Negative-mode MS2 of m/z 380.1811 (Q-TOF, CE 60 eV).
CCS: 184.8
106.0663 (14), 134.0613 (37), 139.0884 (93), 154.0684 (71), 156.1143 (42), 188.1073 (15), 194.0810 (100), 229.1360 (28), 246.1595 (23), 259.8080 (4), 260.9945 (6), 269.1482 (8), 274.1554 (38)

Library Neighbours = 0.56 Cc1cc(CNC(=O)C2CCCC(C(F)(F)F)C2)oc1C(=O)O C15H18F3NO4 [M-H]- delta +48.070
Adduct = [M+HCOO]-
Candidate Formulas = C10H22FN9O3 (-0.2 ppm), C17H28ClF2NO (+0.4 ppm), C15H24F3N3O2 (+2.5 ppm), C10H22F5N7 (-8.3 ppm); 29 CHNOPSFCl formulas within 10 ppm
Formula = C15H24F3N3O2
Fragments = 274.1554 C15H20N3O2-; 246.1595 C14H20N3O-; 194.0810 C8H11F3NO-; 156.1143 C7H14N3O-; 134.0613 C8H8NO-
Smiles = NC(=O)CN1CCCC(NC(=O)C2CCCC(C(F)(F)F)C2)C1
